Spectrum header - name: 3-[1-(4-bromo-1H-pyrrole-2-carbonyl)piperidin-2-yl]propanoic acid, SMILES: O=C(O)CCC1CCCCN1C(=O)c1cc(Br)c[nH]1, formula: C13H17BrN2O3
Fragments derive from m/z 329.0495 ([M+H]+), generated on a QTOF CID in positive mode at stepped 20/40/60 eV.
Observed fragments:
high: 140.1078 [C8H14NO+],158.1185 [C8H16NO2+]
mid: 143.9450 [C4H3BrN+],171.9402 [C5H3BrNO+],329.0502 [C13H18BrN2O3+]
low: 81.0709 [C6H9+],92.9340,95.0863 [C7H11+],116.9339,122.0970 [C8H12N+],123.0813 [C8H11O+]
CCS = 165.7
